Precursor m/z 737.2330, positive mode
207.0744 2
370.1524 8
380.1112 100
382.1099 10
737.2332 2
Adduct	[2M+Na]+
Formula	C17H21F2NO3S
Instrument	Bruker timsTOF Pro 2
Collision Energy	20/40/60 eV combined
Ccs	256.1
